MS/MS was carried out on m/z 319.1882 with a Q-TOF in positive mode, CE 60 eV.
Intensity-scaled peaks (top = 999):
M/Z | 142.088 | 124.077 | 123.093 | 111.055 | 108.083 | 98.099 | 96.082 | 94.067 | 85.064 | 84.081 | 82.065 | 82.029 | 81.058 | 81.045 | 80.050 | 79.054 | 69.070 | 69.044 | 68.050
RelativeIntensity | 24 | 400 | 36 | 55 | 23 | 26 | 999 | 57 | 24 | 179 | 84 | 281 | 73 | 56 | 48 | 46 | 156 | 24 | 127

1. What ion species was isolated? [M+H]+
2. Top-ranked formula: C15H22N6O2
3. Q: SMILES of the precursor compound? o1nc(C)cc1NC(=O)CN1CCCC1Cn1nc(C)nc1C
